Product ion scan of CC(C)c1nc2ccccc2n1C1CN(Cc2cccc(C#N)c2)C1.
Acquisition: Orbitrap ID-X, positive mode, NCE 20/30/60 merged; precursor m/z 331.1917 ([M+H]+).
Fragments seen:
42.0337[14] = C2H4N+, 57.0696[2], 89.0382[3] = C7H5+, 116.0491[100] = C8H6N+, 130.0650[2] = C9H8N+, 171.0917[59] = C11H11N2+, 172.1120[9] = C12H14N+, 187.1229[2] = C12H15N2+, 200.1070[8], 331.1922[42] = C21H23N4+
